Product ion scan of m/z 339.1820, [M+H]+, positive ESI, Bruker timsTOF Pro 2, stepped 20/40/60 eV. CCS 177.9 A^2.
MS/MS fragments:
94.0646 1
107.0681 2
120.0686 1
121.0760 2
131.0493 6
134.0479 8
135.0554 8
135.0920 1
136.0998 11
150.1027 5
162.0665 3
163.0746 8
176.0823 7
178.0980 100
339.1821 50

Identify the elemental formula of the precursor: C19H23N4O2+
Formula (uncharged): C19H22N4O2
Please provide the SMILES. CN(Cc1cc2ccccc2o1)C(=O)NCc1ccnc(N(C)C)c1
